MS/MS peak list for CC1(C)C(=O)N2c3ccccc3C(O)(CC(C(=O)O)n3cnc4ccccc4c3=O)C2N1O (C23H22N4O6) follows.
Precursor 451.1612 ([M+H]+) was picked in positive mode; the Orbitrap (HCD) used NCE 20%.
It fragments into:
[(147.0552, 5) (197.1072, 100) (213.1024, 7) (225.1023, 34) (270.0999, 4) (287.1028, 5) (371.1497, 13) (373.0445, 20)]
